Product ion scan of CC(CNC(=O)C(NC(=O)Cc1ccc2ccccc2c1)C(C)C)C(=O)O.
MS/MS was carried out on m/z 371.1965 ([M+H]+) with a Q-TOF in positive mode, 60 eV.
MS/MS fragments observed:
(72.081, 39)
(86.060, 2)
(115.054, 13)
(141.070, 100)
CCS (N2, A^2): 192.8
